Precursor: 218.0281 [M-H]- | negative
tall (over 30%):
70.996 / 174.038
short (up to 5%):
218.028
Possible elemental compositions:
C11H9NO2S (-0.1 ppm), C5H8F3NO5 (-0.4 ppm), C9H3F2N5 (-1.3 ppm), C6H10ClN5S (+3.8 ppm), C6H12F3NS2 (-4.3 ppm); 6 CHNOPSFCl formulas within 5 ppm
Formula:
C11H9NO2S
Degrees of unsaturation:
8
Connectivity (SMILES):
Cc1nc(-c2ccccc2)sc1C(=O)O
Which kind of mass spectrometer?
Orbitrap ID-X
Collision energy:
NCE 20
